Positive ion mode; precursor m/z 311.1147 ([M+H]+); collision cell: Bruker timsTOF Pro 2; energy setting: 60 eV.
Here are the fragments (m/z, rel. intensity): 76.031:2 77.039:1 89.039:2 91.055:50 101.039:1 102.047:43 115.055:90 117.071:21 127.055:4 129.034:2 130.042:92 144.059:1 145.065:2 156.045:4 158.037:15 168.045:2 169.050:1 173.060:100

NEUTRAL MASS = 310.1066
PRECURSOR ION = C16H15N4O3+
FRAGMENTS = 127.055 C10H7+, 117.071 C9H9+, 115.055 C9H7+, 102.047 C8H6+, 91.055 C7H7+
DIAGNOSTIC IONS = 91.055 = benzyl/tropylium
FORMULA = C16H14N4O3
RDBE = 12
GROUPS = benzene ring, furan
SMILES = CCc1ccc2occ(-c3nc(Cc4noc(C)n4)no3)c2c1
